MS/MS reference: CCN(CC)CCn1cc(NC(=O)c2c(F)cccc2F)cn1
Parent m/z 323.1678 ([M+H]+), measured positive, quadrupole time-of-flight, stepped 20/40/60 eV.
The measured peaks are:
ion at 72.081, 13 C4H10N+ / ion at 100.112, 100 C6H14N+ / ion at 141.015, 2 C7H3F2O+ / ion at 323.168, 60 C16H21F2N4O+
Ion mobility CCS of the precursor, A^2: 179.7
